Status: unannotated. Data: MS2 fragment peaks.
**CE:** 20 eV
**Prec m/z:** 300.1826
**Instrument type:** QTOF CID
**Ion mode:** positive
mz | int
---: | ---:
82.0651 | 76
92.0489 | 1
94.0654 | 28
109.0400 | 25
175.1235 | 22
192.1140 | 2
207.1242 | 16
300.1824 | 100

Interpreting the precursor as [M+H]+ gives M = 300.1826 - 1.0073, i.e. 299.1753 Da.
Filtering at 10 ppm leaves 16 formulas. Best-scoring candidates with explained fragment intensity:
C13H22FN5O2 -1.4 ppm, 100%
C16H21N5O +2.4 ppm, 100%
C14H26N3O2P -3.1 ppm, 100%
Coverage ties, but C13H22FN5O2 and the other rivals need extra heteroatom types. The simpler C16H21N5O is right (+2.4 ppm; RDBE 9).
Main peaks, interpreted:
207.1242 C10H15N4O+, loss of C6H7N
175.1235 C11H15N2+, loss of C5H7N3O
109.0400 C5H5N2O+, loss of C11H17N3
94.0654 C6H8N+, loss of C10H14N4O
82.0651 C5H8N+, loss of C11H14N4O
Cleavage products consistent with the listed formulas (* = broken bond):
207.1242 *N1CCC(NC(=O)c2cnn(C)c2)CC1
175.1235 *C1CCN(Cc2cccnc2)CC1
109.0400 *C(=O)c1cnn(C)c1
94.0654 *Cc1cccnc1
Formula C16H21N5O - structure Cn1cc(C(=O)NC2CCN(Cc3cccnc3)CC2)cn1.
